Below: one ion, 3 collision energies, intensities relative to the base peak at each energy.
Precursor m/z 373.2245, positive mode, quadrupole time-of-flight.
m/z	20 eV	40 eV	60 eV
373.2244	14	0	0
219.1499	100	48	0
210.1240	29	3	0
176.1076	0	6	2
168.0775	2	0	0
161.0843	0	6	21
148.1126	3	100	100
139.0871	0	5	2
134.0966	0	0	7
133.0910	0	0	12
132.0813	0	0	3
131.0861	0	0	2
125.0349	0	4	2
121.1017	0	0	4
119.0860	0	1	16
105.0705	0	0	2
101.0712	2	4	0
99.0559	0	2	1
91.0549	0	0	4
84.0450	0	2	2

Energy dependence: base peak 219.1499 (C13H19N2O+) at low CE -> 148.1126 (C10H14N+) at high CE.
Precursor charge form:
[M+H]+
Assign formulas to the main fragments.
219.1499 C13H19N2O+, 210.1240 C10H16N3O2+, 148.1126 C10H14N+, 133.0910 C9H11N+, 119.0860 C9H11+
What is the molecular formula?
C20H28N4O3
Structure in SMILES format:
Cc1cc(C)c(NC(=O)CN(C)CC(=O)Nc2cc(C(C)C)no2)c(C)c1
